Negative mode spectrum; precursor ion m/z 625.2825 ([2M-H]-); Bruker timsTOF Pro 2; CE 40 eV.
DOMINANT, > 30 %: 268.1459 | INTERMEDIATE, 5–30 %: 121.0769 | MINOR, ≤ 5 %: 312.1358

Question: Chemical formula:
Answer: C17H19N3O3
Question: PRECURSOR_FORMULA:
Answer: C34H37N6O6-
Question: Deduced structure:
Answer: CC(C(=O)O)c1cccc(NC(=O)c2cnn3c2CCCC3)c1
